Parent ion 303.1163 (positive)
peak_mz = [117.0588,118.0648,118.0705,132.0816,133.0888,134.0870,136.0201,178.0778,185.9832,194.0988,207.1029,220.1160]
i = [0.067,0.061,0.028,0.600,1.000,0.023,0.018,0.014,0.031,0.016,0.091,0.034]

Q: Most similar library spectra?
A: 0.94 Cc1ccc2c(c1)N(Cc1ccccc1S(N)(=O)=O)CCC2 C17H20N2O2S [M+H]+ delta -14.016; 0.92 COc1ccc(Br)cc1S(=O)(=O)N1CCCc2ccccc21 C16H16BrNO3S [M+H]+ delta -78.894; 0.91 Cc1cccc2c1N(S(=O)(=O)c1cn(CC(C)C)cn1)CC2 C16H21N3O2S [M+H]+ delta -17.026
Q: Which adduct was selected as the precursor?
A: [M+H]+
Q: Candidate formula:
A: C16H18N2O2S
Q: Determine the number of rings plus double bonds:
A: 9
Q: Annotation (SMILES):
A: Cc1ccc2c(c1)N(Cc1ccccc1S(N)(=O)=O)CC2
Q: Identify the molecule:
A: 2-[(6-methyl-2,3-dihydro-1H-indol-1-yl)methyl]benzene-1-sulfonamide
Q: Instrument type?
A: Bruker timsTOF Pro 2
Q: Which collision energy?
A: 40 eV
Q: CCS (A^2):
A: 164.9
